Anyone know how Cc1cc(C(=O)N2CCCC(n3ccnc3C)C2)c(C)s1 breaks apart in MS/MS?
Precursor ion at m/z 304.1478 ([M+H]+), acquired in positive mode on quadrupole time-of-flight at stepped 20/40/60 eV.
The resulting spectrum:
low:
77.039; 67.054 [C5H7+]; 78.046
mid:
222.095 [C12H16NOS+]; 304.148 [C16H22N3OS+]; 111.027 [C6H7S+]; 141.018
high:
139.022 [C7H7OS+]
